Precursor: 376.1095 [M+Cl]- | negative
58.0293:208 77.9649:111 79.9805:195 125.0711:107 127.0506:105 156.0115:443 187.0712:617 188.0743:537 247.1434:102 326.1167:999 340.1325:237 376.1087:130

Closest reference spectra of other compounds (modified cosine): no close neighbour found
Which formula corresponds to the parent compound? C15H23N3O4S
So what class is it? Benzenesulfonamides
Which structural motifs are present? amide, methoxy, tertiary amine, sulfonamide, benzene ring, pyrrolidine
Enter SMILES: CCN1CCCC1CNC(=O)c1cc(S(N)(=O)=O)ccc1OC
Which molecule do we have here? Levosulpiride
Instrument: Orbitrap ID-X
Which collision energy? NCE 15/20/60 merged
